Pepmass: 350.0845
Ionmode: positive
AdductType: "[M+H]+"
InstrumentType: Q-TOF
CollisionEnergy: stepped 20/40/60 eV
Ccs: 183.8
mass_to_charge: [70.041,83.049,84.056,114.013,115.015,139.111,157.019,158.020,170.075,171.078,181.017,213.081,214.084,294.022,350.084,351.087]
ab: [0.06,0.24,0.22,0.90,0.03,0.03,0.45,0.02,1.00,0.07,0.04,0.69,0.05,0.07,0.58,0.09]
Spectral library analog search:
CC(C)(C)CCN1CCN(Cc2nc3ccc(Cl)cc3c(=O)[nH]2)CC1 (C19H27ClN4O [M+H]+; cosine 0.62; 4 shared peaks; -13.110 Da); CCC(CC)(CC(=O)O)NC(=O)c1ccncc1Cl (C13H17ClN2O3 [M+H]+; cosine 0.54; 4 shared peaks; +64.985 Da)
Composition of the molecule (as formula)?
C15H16ClN5OS
Which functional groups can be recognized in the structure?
thioether, benzene ring, aryl chloride
Compound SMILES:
CC(C)Cn1ncnc1CSc1nnc(-c2ccccc2Cl)o1
